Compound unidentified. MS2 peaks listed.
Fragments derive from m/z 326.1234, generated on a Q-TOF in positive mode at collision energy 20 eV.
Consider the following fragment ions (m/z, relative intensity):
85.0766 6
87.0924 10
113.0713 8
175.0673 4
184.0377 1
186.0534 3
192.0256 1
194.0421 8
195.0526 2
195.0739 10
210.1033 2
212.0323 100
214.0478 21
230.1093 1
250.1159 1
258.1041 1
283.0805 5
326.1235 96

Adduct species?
[M+H]+
Which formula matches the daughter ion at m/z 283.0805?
C12H10F3N4O+
So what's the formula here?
C14H14F3N5O
Which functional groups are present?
amide, secondary amine, benzene ring, piperazine, trifluoromethyl
Suggested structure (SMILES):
O=C(c1nnn(-c2ccccc2)c1C(F)(F)F)N1CCNCC1
